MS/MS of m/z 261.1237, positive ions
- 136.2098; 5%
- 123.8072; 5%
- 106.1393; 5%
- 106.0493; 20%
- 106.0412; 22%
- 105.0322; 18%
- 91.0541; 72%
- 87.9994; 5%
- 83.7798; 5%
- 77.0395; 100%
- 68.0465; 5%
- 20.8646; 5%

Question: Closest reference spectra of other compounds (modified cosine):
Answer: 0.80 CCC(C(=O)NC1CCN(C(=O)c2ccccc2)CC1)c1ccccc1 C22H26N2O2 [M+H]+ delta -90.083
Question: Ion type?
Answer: [M+H]+
Question: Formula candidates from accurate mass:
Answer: C6H18ClFN6O2 (+0.2 ppm), C14H16N2O3 (+1.3 ppm), C11H20ClF3O (+3.6 ppm); 18 CHNOPSFCl formulas within 10 ppm
Question: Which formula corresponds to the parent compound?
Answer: C14H16N2O3
Question: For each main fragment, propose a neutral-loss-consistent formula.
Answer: 106.0412 C7H6O+; 91.0541 C7H7+; 77.0395 C6H5+
Question: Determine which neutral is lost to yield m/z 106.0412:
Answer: C7H11N2O2
Question: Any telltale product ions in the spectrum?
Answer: 77.0395 = phenyl
Question: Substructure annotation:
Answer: amide; methoxy; benzene ring
Question: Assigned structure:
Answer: COc1cc(C(=O)Nc2c(C)noc2C)ccc1C
Question: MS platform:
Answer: Bruker timsTOF Pro 2
Question: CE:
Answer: 60 eV
Question: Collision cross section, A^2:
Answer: 244.8
